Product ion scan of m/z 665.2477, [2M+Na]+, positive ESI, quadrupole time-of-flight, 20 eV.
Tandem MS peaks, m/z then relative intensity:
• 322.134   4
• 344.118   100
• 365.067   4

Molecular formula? C16H17F2N3O2.
